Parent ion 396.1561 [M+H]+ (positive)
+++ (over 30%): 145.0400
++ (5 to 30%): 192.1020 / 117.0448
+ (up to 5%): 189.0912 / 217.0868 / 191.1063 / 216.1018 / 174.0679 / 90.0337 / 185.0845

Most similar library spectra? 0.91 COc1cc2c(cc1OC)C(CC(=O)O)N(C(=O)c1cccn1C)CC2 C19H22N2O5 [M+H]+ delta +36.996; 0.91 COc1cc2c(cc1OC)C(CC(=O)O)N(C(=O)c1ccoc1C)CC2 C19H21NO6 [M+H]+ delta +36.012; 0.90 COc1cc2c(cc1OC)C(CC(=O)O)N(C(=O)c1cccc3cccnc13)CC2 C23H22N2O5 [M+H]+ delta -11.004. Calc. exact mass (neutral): 395.1481. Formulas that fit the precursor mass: C21H21N3O5 (+1.8 ppm), C17H25F3NO4P (+3.8 ppm), C15H23F2N3O7 (-4.0 ppm); 128 CHNOPSFCl formulas within 10 ppm. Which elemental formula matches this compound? C21H21N3O5. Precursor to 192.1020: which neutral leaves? C10H8N2O3. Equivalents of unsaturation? 13. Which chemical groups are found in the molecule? carboxylic acid, amide, methoxy, benzene ring, pyrazole. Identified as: 2-[2-(1H-indazole-7-carbonyl)-6,7-dimethoxy-1,2,3,4-tetrahydroisoquinolin-1-yl]acetic acid. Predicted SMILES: n1cc2cccc(C(=O)N3CCc4cc(OC)c(OC)cc4C3CC(=O)O)c2[nH]1. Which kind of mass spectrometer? Bruker timsTOF Pro 2. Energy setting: 40 eV. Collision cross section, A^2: 194.9.
